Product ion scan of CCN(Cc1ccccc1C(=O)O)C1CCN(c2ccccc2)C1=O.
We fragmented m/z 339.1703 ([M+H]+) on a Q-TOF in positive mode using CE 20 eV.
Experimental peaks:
strong (>30%): 339.171 [C20H23N2O3+] 162.092 [C10H12NO+] 321.161 [C20H21N2O2+]
medium (5-30%): 160.076 [C10H10NO+] 293.129 [C18H17N2O2+] 205.134 [C12H17N2O+] 206.121 135.045 [C8H7O2+] 72.082 [C4H10N+]
weak (<5%): 106.066 [C7H8N+]
CCS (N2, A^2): 179.9
